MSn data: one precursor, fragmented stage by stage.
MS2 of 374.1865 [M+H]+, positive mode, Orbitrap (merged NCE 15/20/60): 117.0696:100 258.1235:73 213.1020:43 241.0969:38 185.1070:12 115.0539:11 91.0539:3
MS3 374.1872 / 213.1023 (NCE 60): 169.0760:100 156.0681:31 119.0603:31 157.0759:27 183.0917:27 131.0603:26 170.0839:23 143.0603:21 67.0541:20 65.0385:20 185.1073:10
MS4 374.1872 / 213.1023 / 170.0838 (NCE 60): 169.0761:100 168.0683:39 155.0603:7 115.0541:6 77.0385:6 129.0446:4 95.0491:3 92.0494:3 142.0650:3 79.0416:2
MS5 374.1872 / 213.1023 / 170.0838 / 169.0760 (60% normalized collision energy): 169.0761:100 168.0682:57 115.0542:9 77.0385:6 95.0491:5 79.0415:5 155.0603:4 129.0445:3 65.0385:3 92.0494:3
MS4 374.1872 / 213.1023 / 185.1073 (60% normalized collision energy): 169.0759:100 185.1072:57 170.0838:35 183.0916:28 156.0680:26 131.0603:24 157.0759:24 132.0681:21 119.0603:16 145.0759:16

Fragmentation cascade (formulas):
C23H24N3O2+, minus C10H11NO gives C13H13N2O+, minus C2H3O gives C11H10N2+, minus H gives C11H9N2+
C23H24N3O2+, minus C10H11NO gives C13H13N2O+, minus CO gives C12H13N2+
{"formula": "C23H23N3O2", "smiles": "O=C(CN1C(=O)C2CCCC2=Nc2ccccc21)NC1CCc2ccccc21"}
